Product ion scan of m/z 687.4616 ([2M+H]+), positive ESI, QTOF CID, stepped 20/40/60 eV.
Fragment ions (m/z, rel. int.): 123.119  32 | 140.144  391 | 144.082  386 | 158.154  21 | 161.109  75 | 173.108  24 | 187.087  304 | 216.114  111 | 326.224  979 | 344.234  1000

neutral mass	343.2260
formula	C20H29N3O2
groups	alcohol, urea, benzene ring, indole
smiles	CC(O)(CNC(=O)NCCc1c[nH]c2ccccc12)C1CCCCC1
